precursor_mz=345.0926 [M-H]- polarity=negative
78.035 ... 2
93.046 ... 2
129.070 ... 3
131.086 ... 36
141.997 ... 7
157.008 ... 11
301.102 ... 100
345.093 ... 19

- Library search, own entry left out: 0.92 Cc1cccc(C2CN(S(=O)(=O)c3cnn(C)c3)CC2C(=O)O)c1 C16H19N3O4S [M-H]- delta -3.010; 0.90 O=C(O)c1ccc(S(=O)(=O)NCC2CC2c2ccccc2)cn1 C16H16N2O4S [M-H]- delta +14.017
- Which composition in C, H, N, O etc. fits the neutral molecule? C17H18N2O4S
- Name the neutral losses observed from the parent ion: CO2 (carbon dioxide) to 301.102
- Resolved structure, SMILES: Cc1cccc(C2CN(S(=O)(=O)c3cccnc3)CC2C(=O)O)c1
- Instrument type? Bruker timsTOF Pro 2
- Which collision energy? 20/40/60 eV combined
- Collision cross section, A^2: 180.7
